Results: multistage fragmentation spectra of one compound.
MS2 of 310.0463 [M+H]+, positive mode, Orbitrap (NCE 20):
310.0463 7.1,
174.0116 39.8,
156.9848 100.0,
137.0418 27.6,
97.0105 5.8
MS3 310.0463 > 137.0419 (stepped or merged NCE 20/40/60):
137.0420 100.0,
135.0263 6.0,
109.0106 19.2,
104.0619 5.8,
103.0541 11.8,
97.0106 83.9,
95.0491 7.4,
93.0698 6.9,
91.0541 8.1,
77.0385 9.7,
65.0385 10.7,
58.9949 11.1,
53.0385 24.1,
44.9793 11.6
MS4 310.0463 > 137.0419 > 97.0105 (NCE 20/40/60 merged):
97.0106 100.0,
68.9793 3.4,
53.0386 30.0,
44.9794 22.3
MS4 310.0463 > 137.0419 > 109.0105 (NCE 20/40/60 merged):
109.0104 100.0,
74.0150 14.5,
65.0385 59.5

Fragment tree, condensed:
C15H14ClFNOS+ -(C7H5ClFNO)-> C8H9S+ -(C3H4)-> C5H5S+
C15H14ClFNOS+ -(C7H5ClFNO)-> C8H9S+ -(C2H4)-> C6H5S+
1. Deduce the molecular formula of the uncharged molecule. C15H13ClFNOS
2. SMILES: O=C(NCC1(c2cccs2)CC1)c1c(F)cccc1Cl
